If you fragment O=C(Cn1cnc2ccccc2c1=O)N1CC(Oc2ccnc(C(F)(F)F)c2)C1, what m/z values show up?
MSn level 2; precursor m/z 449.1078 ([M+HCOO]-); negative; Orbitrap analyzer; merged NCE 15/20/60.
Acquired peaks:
44.9977 999
162.0166 603
403.1025 205
